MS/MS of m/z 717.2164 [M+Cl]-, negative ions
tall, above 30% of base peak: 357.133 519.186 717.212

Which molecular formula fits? C32H42O16. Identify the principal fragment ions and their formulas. 519.186 C26H31O11-. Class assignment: Lignan glycosides. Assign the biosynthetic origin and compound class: Shikimates and Phenylpropanoids / Lignans / Furofuranoid lignans. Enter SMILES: COc1cc(C2OCC3C(c4ccc(OC5OC(CO)C(O)C(O)C5O)c(OC)c4)OCC23)ccc1OC1OC(CO)C(O)C(O)C1O. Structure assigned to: Pinoresinol diglucoside. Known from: Eucommia ulmoides, Sedum sarmentosum, Eleutherococcus senticosus. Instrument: Orbitrap ID-X. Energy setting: NCE 20%.
